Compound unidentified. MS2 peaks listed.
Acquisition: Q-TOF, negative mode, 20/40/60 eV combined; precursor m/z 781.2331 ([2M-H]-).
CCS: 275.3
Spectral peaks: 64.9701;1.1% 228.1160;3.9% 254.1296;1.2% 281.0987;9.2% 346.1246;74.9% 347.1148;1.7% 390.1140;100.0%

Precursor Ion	C36H41N6O10S2-
Formula	C18H21N3O5S
Groups	carboxylic acid, amide, sulfone, benzene ring, pyrazole
Smiles	c1(C)c(C(=O)O)cnn1-c1ccc(C(=O)N(CC)C2CCS(=O)(=O)C2)cc1
